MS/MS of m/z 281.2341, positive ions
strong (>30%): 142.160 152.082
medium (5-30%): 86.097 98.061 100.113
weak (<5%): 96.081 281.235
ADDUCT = [M+H]+
FORMULA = C15H28N4O
FRAGMENTS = 152.082 C7H10N3O+; 142.160 C9H20N+; 100.113 C6H14N+; 86.097 C5H12N+
NAME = bis(2-methylpropyl)({[5-(pyrrolidin-1-yl)-1,3,4-oxadiazol-2-yl]methyl})amine
SMILES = CC(C)CN(Cc1nnc(N2CCCC2)o1)CC(C)C
INSTRUMENT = Bruker timsTOF Pro 2
COLLISION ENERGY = 20/40/60 eV combined
CCS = 174.0
